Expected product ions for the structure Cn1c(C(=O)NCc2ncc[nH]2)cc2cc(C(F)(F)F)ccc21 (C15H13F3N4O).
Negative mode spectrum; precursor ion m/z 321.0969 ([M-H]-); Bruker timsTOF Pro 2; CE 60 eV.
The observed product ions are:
(67.0314, 10)
(156.0174, 4)
(158.0417, 6) <C10H5FN->
(176.0314, 7) <C10H4F2N->
(184.0436, 4)
(190.0643, 3)
(196.0374, 100) <C10H5F3N->
(198.0503, 4)
(198.0558, 8)
(198.0682, 5)
Ion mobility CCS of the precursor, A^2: 172.4
